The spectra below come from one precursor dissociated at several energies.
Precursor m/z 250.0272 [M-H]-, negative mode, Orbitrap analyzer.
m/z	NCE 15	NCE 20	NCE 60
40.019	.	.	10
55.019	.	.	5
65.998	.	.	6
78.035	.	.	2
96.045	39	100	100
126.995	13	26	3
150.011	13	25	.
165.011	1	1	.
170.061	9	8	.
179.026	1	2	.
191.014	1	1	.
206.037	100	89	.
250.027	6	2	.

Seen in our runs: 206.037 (C11H9ClNO-) tops the low-energy scan, 96.045 (C5H6NO-) tops the high-energy scan.
Question: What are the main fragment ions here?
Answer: 206.037 C11H9ClNO-, 150.011 C8H5ClN-, 96.045 C5H6NO-
Question: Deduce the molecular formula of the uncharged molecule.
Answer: C12H10ClNO3
Question: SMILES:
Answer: c1(C(=O)O)c(-c2ccccc2Cl)noc1CC
